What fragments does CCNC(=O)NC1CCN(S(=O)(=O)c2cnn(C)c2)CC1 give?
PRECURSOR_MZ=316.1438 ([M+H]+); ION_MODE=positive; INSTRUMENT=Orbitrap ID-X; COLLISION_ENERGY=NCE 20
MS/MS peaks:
tall (over 30%): 174.033, 228.080, 245.107 | medium (5 to 30%): 46.065, 145.007, 271.086 | short (up to 5%): 83.060, 163.054
